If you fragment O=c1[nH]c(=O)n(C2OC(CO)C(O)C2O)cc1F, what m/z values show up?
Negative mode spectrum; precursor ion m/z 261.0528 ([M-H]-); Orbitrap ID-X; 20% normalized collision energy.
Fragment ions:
m/z 261.0517 ... 82 | 218.0462 ... 5 | 171.0207 ... 100 | 151.0145 ... 3 | 129.0101 ... 57 | 128.0149 ... 33 | 126.0192 ... 3 | 110.0244 ... 3 | 108.0087 ... 16 | 101.0040 ... 2 | 95.0247 ... 4 | 84.0251 ... 13 | 62.0043 ... 3 | 41.9982 ... 15
